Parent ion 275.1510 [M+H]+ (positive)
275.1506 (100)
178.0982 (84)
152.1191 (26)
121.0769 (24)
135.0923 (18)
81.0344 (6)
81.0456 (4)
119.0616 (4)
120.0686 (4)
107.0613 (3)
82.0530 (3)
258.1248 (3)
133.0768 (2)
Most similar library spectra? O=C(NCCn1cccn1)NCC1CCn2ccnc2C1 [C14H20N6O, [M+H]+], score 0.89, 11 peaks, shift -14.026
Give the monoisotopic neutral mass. 274.1430
Which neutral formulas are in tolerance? C14H18N4O2 (+2.7 ppm), C14H26OS2 (+4.4 ppm), C9H18F4N4O (+7.5 ppm); 13 CHNOPSFCl formulas within 10 ppm
Best-fit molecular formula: C14H18N4O2
Formula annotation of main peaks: 178.0982 C9H12N3O+; 152.1191 C8H14N3+; 135.0923 C8H11N2+; 121.0769 C7H9N2+; 81.0344 C5H5O+
Output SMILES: O=C(NCc1ccoc1)NCC1CCn2ccnc2C1
Name: 1-[(furan-3-yl)methyl]-3-({5H,6H,7H,8H-imidazo[1,2-a]pyridin-7-yl}methyl)urea
Instrument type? Bruker timsTOF Pro 2
Energy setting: 20/40/60 eV combined
Collision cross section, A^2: 158.1
